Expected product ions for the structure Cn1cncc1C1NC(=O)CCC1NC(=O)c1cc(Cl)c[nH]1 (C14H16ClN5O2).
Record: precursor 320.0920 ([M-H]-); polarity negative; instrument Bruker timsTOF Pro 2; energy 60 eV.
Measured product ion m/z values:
major: m/z 99.996
moderate: m/z 124.990	98.988
minor: m/z 143.003
CCS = 174.4
